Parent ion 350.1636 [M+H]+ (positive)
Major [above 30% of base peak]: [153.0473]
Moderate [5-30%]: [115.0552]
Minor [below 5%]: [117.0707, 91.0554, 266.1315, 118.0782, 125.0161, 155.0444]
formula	C18H24ClN3O2
precursor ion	C18H25ClN3O2+
diagnostic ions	125.0161 = chlorobenzyl; 91.0554 = benzyl/tropylium
name	[(4-chloro-2,6-dimethylphenyl)methyl][(3-methyl-1,2,4-oxadiazol-5-yl)(oxan-4-yl)methyl]amine
smiles	c1c(Cl)cc(C)c(CNC(c2nc(C)no2)C2CCOCC2)c1C
instrument	Bruker timsTOF Pro 2
collision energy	stepped 20/40/60 eV
ccs	181.3
